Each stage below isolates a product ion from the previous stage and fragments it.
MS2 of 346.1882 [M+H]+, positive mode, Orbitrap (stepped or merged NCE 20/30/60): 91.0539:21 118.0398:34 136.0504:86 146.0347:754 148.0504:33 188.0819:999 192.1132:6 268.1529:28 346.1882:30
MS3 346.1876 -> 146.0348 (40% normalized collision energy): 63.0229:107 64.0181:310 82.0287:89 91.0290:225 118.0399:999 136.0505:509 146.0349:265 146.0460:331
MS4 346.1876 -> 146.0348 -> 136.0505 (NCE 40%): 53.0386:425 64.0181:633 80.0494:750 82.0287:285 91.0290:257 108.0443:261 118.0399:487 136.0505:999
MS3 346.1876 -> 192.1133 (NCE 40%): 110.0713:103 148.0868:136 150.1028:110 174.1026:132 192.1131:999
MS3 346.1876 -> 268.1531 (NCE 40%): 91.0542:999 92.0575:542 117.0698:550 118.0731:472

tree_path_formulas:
C17H24N5O3+ -(C10H20N2O2)-> C7H4N3O+
- Give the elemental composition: C17H23N5O3
- Structure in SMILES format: COCC(=O)N1CCN(C(=O)c2cnc3c(cnn3C(C)C)c2)CC1
